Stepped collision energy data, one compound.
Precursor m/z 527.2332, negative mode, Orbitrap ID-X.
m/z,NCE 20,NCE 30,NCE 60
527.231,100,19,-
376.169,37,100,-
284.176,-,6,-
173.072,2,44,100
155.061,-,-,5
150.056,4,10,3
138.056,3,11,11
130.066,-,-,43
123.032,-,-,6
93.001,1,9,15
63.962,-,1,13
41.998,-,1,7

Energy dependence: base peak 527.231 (C27H35N4O5S-) at low CE -> 173.072 (C10H9N2O-) at high CE.
{"adduct": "[M-H]-", "fragments": "376.169 C19H26N3O3S-; 173.072 C10H9N2O-; 138.056 C7H8NO2-; 130.066 C9H8N-; 93.001 C2H5O2S-; 63.962 O2S-", "formula": "C27H36N4O5S", "smiles": "CCS(=O)(=O)N1CCC(C(C)n2c(C)c(C(=O)NCc3c(OC)cc(C)[nH]c3=O)c3ccccc32)CC1"}
